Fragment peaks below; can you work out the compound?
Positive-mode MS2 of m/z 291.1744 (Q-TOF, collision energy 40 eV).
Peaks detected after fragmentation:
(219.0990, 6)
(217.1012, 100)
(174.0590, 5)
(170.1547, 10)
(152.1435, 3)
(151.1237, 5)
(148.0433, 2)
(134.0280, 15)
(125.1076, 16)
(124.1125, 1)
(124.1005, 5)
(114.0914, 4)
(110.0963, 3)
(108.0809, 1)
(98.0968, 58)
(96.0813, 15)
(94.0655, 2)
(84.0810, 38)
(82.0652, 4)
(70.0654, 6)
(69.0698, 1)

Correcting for [M+H]+, the parent compound comes out at 291.1744 - 1.0073 = 290.1671 Da.
The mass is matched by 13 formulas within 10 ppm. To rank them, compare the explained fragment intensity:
C11H20F2N6O +1.6 ppm, 98%
C13H26N2O3S +2.4 ppm, 98%
C14H19FN6 +5.5 ppm, 98%
C13H24ClFN4 -0.8 ppm, 57%
Coverage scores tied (C13H26N2O3S, C14H19FN6); formula set to C13H26N2O3S (+2.4 ppm, RDBE 2).
Fragments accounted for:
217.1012 C9H17N2O2S+, loss of C4H10O
134.0280 C4H8NO2S+, loss of C9H19NO
125.1076 C7H13N2+, loss of C6H14O3S
98.0968 C6H12N+, loss of C7H15NO3S
84.0810 C5H10N+, loss of C8H17NO3S; tetrahydropyridinium (piperidine type)
Formula C13H26N2O3S - structure CC(C)(O)CCN1CCCC(N2CCCS2(=O)=O)C1.
